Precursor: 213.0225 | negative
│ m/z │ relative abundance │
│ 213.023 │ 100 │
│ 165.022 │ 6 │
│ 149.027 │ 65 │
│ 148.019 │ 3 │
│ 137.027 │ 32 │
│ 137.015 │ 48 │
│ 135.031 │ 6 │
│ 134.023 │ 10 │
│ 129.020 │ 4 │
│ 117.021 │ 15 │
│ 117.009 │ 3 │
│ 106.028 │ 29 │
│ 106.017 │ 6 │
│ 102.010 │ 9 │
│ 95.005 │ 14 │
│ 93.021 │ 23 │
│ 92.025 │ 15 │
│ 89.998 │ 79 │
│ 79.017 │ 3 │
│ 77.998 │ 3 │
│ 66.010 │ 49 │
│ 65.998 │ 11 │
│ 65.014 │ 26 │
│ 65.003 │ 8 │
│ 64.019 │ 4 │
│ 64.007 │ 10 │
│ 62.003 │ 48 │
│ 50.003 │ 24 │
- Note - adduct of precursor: [M-H]-
- MolecularFormula: C7H4F2N4O2
- Fragmentation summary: 149.027 C6H2FN4-; 134.023 C5H2N4O-; 117.021 C5HN4-
- Inferred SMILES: O=C(O)c1cnc2ncnn2c1C(F)F
- MS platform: Orbitrap ID-X, MSn scans merged into one pseudo-MS2
- Which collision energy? stepped or merged NCE 20/40/45/60
